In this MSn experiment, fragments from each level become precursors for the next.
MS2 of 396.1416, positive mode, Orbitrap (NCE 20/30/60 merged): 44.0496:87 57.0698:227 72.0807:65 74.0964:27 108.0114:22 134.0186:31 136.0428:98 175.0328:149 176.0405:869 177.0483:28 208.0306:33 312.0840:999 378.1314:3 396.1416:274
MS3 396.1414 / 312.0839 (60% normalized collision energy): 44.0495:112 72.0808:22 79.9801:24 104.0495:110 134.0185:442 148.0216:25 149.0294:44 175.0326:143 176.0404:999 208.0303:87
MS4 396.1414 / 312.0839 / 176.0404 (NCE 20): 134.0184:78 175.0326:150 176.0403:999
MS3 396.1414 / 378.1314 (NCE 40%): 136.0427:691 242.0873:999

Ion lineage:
C18H26N3O3S2+, minus C5H8O gives C13H18N3O2S2+, minus C4H10NO2S gives C9H8N2S+
C18H26N3O3S2+, minus H2O gives C18H24N3O2S2+
{"adduct": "[M+H]+", "formula": "C18H25N3O3S2", "smiles": "CCC(C)C(=O)Nc1nc(-c2ccc(S(=O)(=O)N(CC)CC)cc2)cs1", "name": "FASN-IN-1"}
